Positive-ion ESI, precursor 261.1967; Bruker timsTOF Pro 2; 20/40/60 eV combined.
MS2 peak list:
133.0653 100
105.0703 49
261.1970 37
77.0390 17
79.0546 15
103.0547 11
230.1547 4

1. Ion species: [M+H]+
2. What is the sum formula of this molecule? C16H24N2O
3. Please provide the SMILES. CNCC1CCCN(C(=O)c2ccc(C)cc2C)C1
